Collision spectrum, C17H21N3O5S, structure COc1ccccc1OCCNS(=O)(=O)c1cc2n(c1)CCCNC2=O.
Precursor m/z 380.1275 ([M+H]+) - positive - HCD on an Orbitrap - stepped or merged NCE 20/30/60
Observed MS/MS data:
56.0495, 9; 94.0652, 4; 96.0444, 5; 121.0397, 3; 137.0347, 7; 149.0711, 9; 151.0865, 57; 165.0660, 90; 168.1019, 11; 213.0328, 100; 256.0748, 53; 380.1271, 10
